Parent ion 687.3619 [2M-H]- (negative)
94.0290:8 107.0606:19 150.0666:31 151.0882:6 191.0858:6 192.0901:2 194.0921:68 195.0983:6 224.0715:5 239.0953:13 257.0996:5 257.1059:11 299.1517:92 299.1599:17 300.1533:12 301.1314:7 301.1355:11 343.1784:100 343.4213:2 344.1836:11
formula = C18H24N4O3
smiles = CC(C)Oc1ncccc1CNC(=O)c1n[nH]c2c1CC(C)OC2C
instrument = Bruker timsTOF Pro 2
collision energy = 60 eV
ccs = 271.1
